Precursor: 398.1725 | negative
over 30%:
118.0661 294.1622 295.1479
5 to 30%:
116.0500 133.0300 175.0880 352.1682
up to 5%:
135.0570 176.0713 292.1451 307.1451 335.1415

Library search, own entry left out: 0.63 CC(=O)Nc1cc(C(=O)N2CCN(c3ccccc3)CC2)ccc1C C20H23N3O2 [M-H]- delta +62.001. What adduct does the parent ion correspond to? [M+HCOO]-. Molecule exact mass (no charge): 353.1739. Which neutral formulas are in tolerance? C20H23N3O3 (+1.0 ppm), C10H21F2N9O3 (+2.1 ppm), C15H24ClN7O (+3.4 ppm), C18H20FN7 (-6.0 ppm), C13H28FN5OS2 (+6.7 ppm); 47 CHNOPSFCl formulas within 10 ppm. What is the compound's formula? C20H23N3O3. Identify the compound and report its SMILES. CC(CNC(=O)c1cccc(OCC(N)=O)c1)N1CCc2ccccc21. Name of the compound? 3-(carbamoylmethoxy)-N-[2-(2,3-dihydro-1H-indol-1-yl)propyl]benzamide. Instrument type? Bruker timsTOF Pro 2. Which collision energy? 40 eV. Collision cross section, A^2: 194.7.
